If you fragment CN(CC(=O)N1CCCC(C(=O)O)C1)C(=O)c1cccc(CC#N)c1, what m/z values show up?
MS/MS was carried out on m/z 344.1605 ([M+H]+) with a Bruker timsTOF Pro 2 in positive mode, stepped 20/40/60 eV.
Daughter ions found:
116.0500; 23 | 140.1086; 7 | 144.0446; 100 | 187.0867; 25 | 215.0819; 61
CCS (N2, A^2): 174.0
